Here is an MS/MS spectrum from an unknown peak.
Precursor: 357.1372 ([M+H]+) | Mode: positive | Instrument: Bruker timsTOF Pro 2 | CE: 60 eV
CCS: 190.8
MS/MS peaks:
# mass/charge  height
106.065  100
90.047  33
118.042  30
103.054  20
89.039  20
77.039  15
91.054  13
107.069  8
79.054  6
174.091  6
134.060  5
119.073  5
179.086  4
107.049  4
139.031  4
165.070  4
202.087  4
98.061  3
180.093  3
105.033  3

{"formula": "C20H21ClN2O2", "smiles": "O=C(NCCc1cccc(Cl)c1)c1ccc(CN2CCCC2=O)cc1"}
